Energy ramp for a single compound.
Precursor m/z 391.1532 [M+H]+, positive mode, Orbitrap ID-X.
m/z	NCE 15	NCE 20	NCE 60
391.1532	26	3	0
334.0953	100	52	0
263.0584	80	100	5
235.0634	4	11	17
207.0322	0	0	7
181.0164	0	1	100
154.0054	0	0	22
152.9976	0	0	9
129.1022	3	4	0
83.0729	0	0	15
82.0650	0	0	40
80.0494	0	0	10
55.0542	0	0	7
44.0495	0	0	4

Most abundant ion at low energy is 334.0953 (C16H17ClN3O3+); at high energy it is 181.0164 (C8H6ClN2O+).
1. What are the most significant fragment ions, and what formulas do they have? 334.0953 C16H17ClN3O3+, 263.0584 C13H12ClN2O2+, 235.0634 C12H12ClN2O+, 181.0164 C8H6ClN2O+, 154.0054 C7H5ClNO+, 83.0729 C5H9N+, 82.0650 C5H8N+
2. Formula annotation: C19H23ClN4O3
3. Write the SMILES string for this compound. CN(CC(=O)NC1CC1)C(=O)C1CCN(c2noc3ccc(Cl)cc23)CC1
